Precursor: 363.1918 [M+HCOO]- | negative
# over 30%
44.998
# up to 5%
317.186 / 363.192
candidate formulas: C13H27ClN6O (+0.3 ppm), C18H26N2O3 (-2.3 ppm), C18H29ClF2 (+3.2 ppm), C11H26N8OS (-4.5 ppm); 9 CHNOPSFCl formulas within 5 ppm
formula: C18H26N2O3
groups: urea, benzene ring
smiles: c1cc(NC(=O)NC2CCCCC2)ccc1OCC1CCCO1
instrument: Orbitrap ID-X
collision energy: 15% (normalized)
